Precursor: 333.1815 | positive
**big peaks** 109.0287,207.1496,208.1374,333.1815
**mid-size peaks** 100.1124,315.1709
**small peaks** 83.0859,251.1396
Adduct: [M+H]+
Formula: C18H24N2O4
Fragments: 315.1709 C18H23N2O3+; 207.1496 C12H19N2O+; 109.0287 C6H5O2+; 100.1124 C6H14N+
Neutral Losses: H2O (water) to 315.1709
Smiles: c1(C)occc1C(=O)NCC(CC(C)C)NC(=O)c1ccoc1C
Instrument: Bruker timsTOF Pro 2
Collision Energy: 20 eV
Ccs: 182.5
